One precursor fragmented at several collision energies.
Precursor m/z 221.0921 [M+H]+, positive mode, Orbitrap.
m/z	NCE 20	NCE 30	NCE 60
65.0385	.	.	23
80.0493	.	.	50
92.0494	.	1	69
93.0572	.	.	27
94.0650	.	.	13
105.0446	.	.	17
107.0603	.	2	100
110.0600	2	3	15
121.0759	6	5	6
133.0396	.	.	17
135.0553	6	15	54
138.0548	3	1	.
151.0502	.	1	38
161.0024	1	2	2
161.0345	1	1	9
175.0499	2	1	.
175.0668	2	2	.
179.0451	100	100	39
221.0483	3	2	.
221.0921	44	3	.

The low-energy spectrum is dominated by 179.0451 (C8H7N2O3+), the high-energy spectrum by 107.0603 (C6H7N2+).
Fragments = 179.0451 C8H7N2O3+, 151.0502 C7H7N2O2+, 135.0553 C7H7N2O+, 133.0396 C7H5N2O+, 107.0603 C6H7N2+, 105.0446 C6H5N2+
Formula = C11H12N2O3
Smiles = c12cc(C(=O)O)ccc1[nH]c(=O)n2C(C)C
